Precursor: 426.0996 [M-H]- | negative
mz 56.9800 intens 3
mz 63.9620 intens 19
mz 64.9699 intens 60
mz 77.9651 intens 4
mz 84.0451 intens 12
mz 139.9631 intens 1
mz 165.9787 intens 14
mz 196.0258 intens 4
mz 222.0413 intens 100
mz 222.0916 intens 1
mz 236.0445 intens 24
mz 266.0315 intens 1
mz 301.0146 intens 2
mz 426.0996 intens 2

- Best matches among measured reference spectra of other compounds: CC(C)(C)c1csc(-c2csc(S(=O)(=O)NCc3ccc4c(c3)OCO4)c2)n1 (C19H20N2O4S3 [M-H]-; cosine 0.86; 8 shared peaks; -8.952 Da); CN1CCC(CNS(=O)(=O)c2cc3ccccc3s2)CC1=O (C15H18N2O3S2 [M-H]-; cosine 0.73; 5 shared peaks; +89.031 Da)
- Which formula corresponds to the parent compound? C18H25N3O3S3
- Major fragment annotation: 222.0413 C11H12NS2-, 165.9787 C7H4NS2-, 84.0451 C4H6NO-, 64.9699 HO2S-, 63.9620 O2S-
- Groups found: lactam; sulfonamide; thiophene; thiazole
- Tentative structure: c1(C(C)(C)C)csc(-c2csc(S(=O)(=O)NCCCN3CCCC3=O)c2)n1
- MS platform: Orbitrap ID-X
- CE: NCE 60
